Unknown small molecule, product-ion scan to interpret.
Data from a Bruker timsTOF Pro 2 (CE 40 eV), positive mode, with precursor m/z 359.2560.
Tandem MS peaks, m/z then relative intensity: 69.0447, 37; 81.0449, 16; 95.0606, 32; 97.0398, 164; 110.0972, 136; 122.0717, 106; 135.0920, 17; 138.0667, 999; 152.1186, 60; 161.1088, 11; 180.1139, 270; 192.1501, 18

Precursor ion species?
[M+H]+
Proposed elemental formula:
C19H30N6O
Propose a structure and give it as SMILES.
CC(C)Oc1nccnc1N(C)CC1CCCN(C)C1c1cncn1C
